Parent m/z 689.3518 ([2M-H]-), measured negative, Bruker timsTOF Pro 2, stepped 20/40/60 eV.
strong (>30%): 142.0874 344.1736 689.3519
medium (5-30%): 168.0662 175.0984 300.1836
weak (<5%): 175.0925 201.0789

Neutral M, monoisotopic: 345.1801. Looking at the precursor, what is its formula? C34H45N10O6-. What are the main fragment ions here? 344.1736 C17H22N5O3-, 300.1836 C16H22N5O-, 175.0984 C9H11N4-, 168.0662 C8H10NO3-, 142.0874 C7H12NO2-. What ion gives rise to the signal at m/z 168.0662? C8H10NO3-. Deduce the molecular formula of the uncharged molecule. C17H23N5O3. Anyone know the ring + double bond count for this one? 9. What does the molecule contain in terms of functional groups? carboxylic acid; urea; pyridine. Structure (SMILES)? CC(C)c1nnc2ccc(NC(=O)NC3CCC(C(=O)O)CC3)cn12.
